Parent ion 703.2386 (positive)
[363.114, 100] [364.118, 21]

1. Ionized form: [2M+Na]+
2. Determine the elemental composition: C19H20N2O2S
3. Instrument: Bruker timsTOF Pro 2
4. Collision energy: 20/40/60 eV combined
5. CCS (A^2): 253.4
